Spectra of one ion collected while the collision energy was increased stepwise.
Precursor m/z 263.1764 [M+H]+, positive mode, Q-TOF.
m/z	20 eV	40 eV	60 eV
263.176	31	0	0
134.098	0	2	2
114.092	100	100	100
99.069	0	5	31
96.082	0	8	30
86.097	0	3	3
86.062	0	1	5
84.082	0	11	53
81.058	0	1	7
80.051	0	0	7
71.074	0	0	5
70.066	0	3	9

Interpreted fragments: 114.092 C6H12NO+; 99.069 C5H9NO+; 96.082 C6H10N+; 84.082 C5H10N+
Formula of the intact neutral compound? C15H22N2O2
Propose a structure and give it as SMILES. CCc1cccc(NC(=O)CN2CCOC(C)C2)c1
